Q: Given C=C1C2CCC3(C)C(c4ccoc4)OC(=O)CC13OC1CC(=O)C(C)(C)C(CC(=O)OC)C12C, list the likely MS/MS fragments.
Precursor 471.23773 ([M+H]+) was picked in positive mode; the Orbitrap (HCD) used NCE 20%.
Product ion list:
```
    mz 411.21549 abund 32
    mz 425.23431 abund 24 [C26H33O5+]
    mz 439.21188 abund 100 [C26H31O6+]
    mz 453.22897 abund 29 [C27H33O6+]
```
